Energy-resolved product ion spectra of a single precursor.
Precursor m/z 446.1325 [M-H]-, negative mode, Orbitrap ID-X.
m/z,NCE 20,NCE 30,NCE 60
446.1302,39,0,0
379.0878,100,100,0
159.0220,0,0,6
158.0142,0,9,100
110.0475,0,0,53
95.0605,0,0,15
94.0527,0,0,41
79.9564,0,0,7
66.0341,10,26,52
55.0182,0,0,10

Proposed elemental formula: C20H25N5O3S2. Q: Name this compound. EiM08-39276. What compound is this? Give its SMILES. Cc1n[nH]c(C)c1S(=O)(=O)N1CCN(C(=O)CC(c2ccsc2)n2cccc2)CC1.
